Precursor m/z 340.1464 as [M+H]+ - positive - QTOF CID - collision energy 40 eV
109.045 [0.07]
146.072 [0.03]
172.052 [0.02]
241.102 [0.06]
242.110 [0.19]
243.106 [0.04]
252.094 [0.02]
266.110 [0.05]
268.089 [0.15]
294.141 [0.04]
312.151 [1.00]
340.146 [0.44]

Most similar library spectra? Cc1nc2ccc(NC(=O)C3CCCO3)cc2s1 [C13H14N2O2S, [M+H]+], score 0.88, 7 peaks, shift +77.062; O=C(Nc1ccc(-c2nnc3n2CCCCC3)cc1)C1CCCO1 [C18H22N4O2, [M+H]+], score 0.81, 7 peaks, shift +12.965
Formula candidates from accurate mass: C19H18FN3O2 (+2.4 ppm), C14H19ClFN7 (+4.9 ppm), C14H18F5N3O (+6.3 ppm), C12H23FN3O5P (+9.4 ppm); 51 CHNOPSFCl formulas within 10 ppm
What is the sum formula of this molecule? C19H18FN3O2
2D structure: O=C(Nc1ccc2[nH]c(Cc3ccccc3F)nc2c1)C1CCCO1
What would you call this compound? (2S)-N-{2-[(2-fluorophenyl)methyl]-1H-1,3-benzodiazol-5-yl}oxolane-2-carboxamide
